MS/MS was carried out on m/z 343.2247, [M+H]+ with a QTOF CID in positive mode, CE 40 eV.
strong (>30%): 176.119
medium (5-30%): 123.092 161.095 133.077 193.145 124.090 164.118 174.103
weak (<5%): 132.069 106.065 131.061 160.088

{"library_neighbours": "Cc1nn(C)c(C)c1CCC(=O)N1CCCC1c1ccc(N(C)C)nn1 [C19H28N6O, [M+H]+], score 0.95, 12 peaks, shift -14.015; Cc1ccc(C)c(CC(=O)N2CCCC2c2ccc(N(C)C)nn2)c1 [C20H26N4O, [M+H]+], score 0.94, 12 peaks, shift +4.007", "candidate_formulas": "C10H28ClFN10 (+1.0 ppm), C18H26N6O (+1.8 ppm), C22H30O3 (-6.1 ppm), C11H31N6O4P (+8.7 ppm); 26 CHNOPSFCl formulas within 10 ppm", "formula": "C18H26N6O", "fragments": "193.145 C10H17N4+, 176.119 C10H14N3+, 174.103 C10H12N3+, 164.118 C9H14N3+, 133.077 C8H9N2+, 132.069 C8H8N2+, 123.092 C7H11N2+", "rdbe": "9", "groups": "amide; pyrrolidine; pyrazole", "smiles": "n1nc(C2CCCN2C(=O)Cc2c(C)nn(C)c2C)ccc1N(C)C"}
